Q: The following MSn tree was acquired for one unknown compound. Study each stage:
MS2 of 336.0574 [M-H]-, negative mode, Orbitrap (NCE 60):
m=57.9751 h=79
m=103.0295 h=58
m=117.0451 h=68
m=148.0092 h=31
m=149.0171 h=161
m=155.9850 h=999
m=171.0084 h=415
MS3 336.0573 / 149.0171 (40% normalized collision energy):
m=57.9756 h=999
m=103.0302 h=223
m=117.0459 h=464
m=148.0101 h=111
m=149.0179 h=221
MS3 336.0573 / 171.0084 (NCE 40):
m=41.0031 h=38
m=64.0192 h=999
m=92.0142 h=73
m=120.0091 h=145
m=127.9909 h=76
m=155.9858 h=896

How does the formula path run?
C15H15ClN3O2S-, minus C8H9N2S gives C7H6ClNO2-
{"formula": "C15H16ClN3O2S", "smiles": "COc1cc(NC(=S)NCc2cccnc2)c(OC)cc1Cl"}
